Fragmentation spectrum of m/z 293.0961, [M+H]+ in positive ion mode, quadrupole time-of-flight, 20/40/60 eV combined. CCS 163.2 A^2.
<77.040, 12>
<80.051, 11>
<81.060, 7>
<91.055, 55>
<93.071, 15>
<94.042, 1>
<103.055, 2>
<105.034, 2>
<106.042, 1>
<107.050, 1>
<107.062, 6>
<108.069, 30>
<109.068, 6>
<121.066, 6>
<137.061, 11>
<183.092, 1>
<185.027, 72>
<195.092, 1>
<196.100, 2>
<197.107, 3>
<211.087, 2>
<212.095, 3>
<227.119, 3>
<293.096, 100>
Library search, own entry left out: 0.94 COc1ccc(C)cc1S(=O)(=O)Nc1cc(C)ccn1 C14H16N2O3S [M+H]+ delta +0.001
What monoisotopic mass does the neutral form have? 292.0882
Elemental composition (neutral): C14H16N2O3S
Structure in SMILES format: COc1ccc(C)cc1S(=O)(=O)Nc1ncccc1C
